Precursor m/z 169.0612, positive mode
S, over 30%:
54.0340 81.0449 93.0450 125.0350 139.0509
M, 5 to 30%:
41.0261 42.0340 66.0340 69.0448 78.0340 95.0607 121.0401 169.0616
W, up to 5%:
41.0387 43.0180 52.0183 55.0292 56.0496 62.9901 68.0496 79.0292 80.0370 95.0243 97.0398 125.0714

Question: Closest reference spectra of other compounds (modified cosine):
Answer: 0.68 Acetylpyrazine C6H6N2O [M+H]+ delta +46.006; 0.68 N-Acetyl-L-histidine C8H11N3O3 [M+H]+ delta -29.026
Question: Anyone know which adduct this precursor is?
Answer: [M+H]+
Question: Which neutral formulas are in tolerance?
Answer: C7H8N2O3 (+2.6 ppm), C5H10F2N2S (+3.9 ppm), C4H9FN2O4 (-4.2 ppm)
Question: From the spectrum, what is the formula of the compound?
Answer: C7H8N2O3
Question: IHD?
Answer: 5
Question: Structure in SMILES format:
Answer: O=C(O)c1cnc2n1CCOC2
Question: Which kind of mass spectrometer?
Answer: Orbitrap ID-X
Question: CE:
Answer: NCE 60%
